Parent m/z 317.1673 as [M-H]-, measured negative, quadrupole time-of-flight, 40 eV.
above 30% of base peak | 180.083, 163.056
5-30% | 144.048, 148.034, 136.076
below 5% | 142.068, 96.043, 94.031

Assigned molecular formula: C18H23FN2O2
Structure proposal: Cc1noc(C)c1C(C)(C)NC(=O)CC(C)c1ccc(F)cc1
What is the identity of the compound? N-[2-(3,5-dimethyl-1,2-oxazol-4-yl)propan-2-yl]-3-(4-fluorophenyl)butanamide
